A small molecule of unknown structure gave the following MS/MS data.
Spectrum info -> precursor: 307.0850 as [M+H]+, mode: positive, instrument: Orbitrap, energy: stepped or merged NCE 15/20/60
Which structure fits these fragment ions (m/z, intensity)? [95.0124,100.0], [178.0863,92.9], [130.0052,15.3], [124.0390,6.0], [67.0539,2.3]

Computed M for [M+H]+: 307.0850 - 1.0073 = 306.0777
Mass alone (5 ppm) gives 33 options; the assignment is C15H15ClN2O3, error +2.0 ppm, RDBE 9.
How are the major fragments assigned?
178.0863 C10H12NO2+, loss of C5H4ClNO
130.0052 C5H5ClNO+, loss of C10H11NO2
124.0390 C6H6NO2+, loss of C9H10ClNO
95.0124 C5H3O2+, loss of C10H13ClN2O
Cleavage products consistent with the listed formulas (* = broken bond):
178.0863 *C1CCN(C(=O)c2ccco2)CC1
130.0052 *Oc1ccncc1Cl
95.0124 *C(=O)c1ccco1
All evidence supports C15H15ClN2O3 with the connectivity O=C(c1ccco1)N1CCC(Oc2ccncc2Cl)CC1.
Similar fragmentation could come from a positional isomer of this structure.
